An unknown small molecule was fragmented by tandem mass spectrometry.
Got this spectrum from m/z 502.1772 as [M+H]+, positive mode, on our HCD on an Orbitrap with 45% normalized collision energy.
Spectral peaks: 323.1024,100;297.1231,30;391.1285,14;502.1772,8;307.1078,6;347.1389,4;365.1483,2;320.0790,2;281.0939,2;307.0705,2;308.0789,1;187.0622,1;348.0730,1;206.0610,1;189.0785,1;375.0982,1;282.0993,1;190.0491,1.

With [M+H]+ as the ion type, we get M = 502.1772 - 1.0073 = 501.1699.
175 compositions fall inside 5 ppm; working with C28H24FN3O5 (-0.2 ppm; RDBE 18).
Major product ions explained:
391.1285 C22H19N2O5+, loss of C6H6FN
347.1389 C21H19N2O3+, loss of C7H6FNO2
323.1024 C18H15N2O4+, loss of C10H10FNO
307.1078 C18H15N2O3+, loss of C10H10FNO2
297.1231 C17H17N2O3+, loss of C11H8FNO2
Interpreted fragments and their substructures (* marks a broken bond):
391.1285 *C(=O)C1(C(=O)Nc2ccc(Oc3ccnc4cc(OC)c(OC)cc34)cc2)CC1
323.1024 *C(=O)Nc1ccc(Oc2ccnc3cc(OC)c(OC)cc23)cc1
297.1231 *Nc1ccc(Oc2ccnc3cc(OC)c(OC)cc23)cc1
These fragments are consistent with Cabozantinib, C28H24FN3O5 (COc1cc2nccc(Oc3ccc(NC(=O)C4(C(=O)Nc5ccc(F)cc5)CC4)cc3)c2cc1OC).
